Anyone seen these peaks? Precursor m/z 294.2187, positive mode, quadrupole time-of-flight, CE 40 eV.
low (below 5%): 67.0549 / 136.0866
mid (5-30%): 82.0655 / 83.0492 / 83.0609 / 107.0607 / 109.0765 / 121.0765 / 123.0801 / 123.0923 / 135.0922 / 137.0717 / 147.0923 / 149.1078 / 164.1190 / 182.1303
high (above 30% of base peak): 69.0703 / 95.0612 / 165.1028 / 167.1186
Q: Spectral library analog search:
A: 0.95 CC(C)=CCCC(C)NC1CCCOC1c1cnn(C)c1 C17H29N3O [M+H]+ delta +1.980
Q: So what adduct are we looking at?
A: [M+H]+
Q: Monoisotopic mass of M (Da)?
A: 293.2103
Q: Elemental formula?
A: C16H27N3O2
Q: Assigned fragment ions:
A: 165.1028 C9H13N2O+, 95.0612 C5H7N2+, 69.0703 C5H9+
Q: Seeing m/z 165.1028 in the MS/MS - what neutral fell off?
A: C7H15NO
Q: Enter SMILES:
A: CC1CC(NC2CCCOC2c2cnn(C)c2)CC(C)O1
